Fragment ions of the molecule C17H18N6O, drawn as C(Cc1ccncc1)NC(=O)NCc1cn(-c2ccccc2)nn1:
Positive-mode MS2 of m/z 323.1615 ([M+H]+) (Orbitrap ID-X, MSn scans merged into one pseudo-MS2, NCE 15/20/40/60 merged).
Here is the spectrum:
strong (>30%): 175.0979 [C9H11N4+] 130.0650 106.0649 [C7H8N+] 95.0491
medium (5-30%): 323.1617 [C17H19N6O+] 149.0708 [C8H9N2O+] 103.0541 93.0572 [C6H7N+]
